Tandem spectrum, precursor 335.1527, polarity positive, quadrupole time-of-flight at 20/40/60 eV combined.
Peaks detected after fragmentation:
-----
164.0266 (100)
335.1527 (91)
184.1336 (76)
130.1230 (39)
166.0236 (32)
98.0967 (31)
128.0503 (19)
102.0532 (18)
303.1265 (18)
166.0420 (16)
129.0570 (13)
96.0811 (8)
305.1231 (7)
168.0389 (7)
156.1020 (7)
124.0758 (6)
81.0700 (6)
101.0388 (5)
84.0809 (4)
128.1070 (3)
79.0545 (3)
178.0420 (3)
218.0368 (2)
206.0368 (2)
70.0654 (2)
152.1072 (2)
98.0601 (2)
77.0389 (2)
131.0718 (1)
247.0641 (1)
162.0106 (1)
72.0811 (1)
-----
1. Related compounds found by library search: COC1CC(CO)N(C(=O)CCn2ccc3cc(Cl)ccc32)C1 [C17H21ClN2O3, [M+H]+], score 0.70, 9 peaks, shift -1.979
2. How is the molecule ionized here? [M+H]+
3. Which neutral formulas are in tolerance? C18H23ClN2O2 (+1.8 ppm), C14H16F2N8 (-3.5 ppm), C13H24Cl2N6 (+4.4 ppm), C14H27N2O3PS (-7.7 ppm), C16H22ClF3N2 (+9.2 ppm); 55 CHNOPSFCl formulas within 10 ppm
4. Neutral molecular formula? C18H23ClN2O2
5. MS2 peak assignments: 303.1265 C17H20ClN2O+; 184.1336 C10H18NO2+; 166.0420 C9H9ClN+; 164.0266 C9H7ClN+; 130.1230 C7H16NO+; 129.0570 C9H7N+; 128.0503 C9H6N+; 98.0967 C6H12N+
6. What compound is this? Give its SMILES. COCC1CCCN(C(=O)CCn2ccc3cc(Cl)ccc32)C1
